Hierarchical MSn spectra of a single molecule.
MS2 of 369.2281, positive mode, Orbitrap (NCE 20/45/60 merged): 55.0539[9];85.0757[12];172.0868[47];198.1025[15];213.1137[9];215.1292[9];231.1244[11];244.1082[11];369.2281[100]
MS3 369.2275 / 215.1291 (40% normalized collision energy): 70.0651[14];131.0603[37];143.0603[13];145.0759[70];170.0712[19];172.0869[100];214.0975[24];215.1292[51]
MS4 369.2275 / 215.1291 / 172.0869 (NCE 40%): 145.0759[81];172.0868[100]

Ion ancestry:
C21H29N4O2+, minus C9H14O2 gives C12H15N4+, minus C2H5N gives C10H10N3+
- Which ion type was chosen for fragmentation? [M+H]+
- Composition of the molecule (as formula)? C21H28N4O2
- Enter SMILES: CCOC(=O)c1nc(N2CCN(C3CCCCC3)CC2)c2ccccc2n1
